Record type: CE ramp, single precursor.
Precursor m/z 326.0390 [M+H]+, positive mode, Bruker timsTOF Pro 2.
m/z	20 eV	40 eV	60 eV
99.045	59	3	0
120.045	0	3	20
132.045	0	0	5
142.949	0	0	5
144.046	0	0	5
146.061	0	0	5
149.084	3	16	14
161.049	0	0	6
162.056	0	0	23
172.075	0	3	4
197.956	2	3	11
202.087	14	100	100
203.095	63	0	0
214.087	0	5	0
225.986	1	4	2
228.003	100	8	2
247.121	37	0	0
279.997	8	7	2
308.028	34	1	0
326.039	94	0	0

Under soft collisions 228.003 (C9H11BrNO+) leads; under hard collisions 202.087 (C12H12NO2+) leads.
FRAGMENTS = 308.028 C14H15BrNO2+, 247.121 C14H17NO3+, 228.003 C9H11BrNO+, 203.095 C12H13NO2+, 202.087 C12H12NO2+, 197.956 C7H5BrNO+, 149.084 C9H11NO+, 120.045 C7H6NO+
FORMULA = C14H16BrNO3
SMILES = C1CC(C(=O)N2CC(C)Oc3ccc(Br)cc32)CO1
